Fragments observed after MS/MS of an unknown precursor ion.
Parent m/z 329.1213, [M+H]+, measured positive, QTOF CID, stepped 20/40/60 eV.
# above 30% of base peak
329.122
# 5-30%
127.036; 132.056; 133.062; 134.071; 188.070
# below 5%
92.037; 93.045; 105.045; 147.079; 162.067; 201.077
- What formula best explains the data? C17H14F2N4O
- Structure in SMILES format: C(=O)(NC1CC1c1c(F)cccc1F)c1ccc2nnc(C)n2c1
- Compound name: N-[(1R,2S)-2-(2,6-difluorophenyl)cyclopropyl]-3-methyl-[1,2,4]triazolo[4,3-a]pyridine-6-carboxamide
